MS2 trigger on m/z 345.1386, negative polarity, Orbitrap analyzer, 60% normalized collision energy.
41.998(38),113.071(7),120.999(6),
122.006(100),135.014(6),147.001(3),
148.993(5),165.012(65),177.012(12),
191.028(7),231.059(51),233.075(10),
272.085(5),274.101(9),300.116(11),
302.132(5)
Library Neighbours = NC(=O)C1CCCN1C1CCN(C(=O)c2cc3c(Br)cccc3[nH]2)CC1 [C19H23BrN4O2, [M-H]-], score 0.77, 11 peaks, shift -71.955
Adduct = [M-H]-
Formula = C17H22N4O2S
Fragments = 300.116 C16H18N3OS-, 274.101 C14H16N3OS-, 233.075 C12H13N2OS-, 231.059 C12H11N2OS-, 177.012 C8H5N2OS-, 165.012 C7H5N2OS-, 122.006 C6H4NS-, 41.998 CNO-
Smiles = NC(=O)C1CCCN1C1CCN(C(=O)c2cc3ccsc3[nH]2)CC1
